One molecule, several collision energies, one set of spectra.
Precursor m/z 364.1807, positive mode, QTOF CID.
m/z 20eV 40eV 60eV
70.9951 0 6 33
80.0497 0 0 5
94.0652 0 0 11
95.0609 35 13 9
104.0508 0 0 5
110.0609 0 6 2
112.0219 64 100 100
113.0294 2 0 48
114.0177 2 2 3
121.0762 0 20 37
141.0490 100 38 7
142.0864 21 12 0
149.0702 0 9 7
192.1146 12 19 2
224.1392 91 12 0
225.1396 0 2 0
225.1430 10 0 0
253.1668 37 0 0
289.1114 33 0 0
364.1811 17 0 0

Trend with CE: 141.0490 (C6H9N2S+) dominant early, 112.0219 (C5H6NS+) dominant late.
Adduct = [M+H]+
Fragments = 289.1114 C14H17N4OS+; 253.1668 C12H21N4O2+; 224.1392 C11H18N3O2+; 192.1146 C10H14N3O+; 142.0864 C7H12NO2+; 141.0490 C6H9N2S+; 121.0762 C7H9N2+; 113.0294 C5H7NS+
Formula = C17H25N5O2S
Smiles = COCCN1C(=O)CC(CNCc2cnc(C)s2)C1c1cnn(C)c1
